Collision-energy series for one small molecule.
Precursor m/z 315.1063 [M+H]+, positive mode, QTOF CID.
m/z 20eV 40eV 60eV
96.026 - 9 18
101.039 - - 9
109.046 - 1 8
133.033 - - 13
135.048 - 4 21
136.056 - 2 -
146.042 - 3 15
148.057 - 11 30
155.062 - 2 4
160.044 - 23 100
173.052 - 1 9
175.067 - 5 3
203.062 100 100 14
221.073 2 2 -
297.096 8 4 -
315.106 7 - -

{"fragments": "203.062 C11H8FN2O+", "formula": "C16H12F2N4O", "smiles": "Cc1cc(F)ccc1-n1ccc(C(=O)Nc2cccc(F)n2)n1"}
